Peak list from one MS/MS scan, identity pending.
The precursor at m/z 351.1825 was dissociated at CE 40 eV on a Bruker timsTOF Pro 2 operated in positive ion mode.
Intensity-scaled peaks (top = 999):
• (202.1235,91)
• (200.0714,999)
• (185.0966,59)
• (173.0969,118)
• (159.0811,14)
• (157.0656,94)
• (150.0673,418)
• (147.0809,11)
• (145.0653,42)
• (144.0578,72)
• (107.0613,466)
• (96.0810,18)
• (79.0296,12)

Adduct [M+H]+ -> M = 351.1825 - 1.0073 = 350.1752 Da
Elemental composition C20H22N4O2 (+2.7 ppm, RDBE 12), picked from 44 formulas within 10 ppm.
Subformula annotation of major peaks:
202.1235 C13H16NO+, loss of C7H7N3O
200.0714 C12H10NO2+, loss of C8H13N3
185.0966 C13H13O+, loss of C7H10N4O
173.0969 C12H13O+, loss of C8H10N4O
157.0656 C11H9O+, loss of C9H14N4O
150.0673 C7H8N3O+, loss of C13H15NO
145.0653 C10H9O+, loss of C10H14N4O
107.0613 C6H7N2+, loss of C14H16N2O2
Substructures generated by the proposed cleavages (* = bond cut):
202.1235 *N1CCC2(C=Cc3ccccc3O2)CC1
185.0966 *CCC1(CC*)C=Cc2ccccc2O1
150.0673 *C(=O)NCCc1cnccn1
107.0613 *CCc1cnccn1
Identification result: N-[2-(pyrazin-2-yl)ethyl]spiro[chromene-2,4'-piperidine]-1'-carboxamide (C20H22N4O2) with SMILES O=C(NCCc1cnccn1)N1CCC2(C=Cc3ccccc3O2)CC1.
